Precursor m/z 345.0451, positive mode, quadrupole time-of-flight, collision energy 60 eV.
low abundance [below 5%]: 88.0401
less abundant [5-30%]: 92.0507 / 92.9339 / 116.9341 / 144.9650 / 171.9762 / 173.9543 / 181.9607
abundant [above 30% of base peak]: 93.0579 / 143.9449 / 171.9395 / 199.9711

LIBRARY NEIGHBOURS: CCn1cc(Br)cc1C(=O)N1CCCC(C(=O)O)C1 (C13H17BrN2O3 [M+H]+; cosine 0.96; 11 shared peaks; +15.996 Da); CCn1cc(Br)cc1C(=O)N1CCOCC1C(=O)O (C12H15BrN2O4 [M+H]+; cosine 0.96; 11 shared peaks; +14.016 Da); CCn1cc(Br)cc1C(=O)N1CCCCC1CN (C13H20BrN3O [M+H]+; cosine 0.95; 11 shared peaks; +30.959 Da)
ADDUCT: [M+H]+
FORMULA: C13H17BrN2O4
FRAGMENTS: 199.9711 C7H7BrNO+, 181.9607 C7H5BrN+, 173.9543 C5H5BrNO+, 171.9762 C6H7BrN+, 171.9395 C5H3BrNO+, 143.9449 C4H3BrN+, 93.0579 C6H7N+, 92.0507 C6H6N+
SMILES: C1C(CC(=O)O)OCCN1C(=O)c1cc(Br)cn1CC
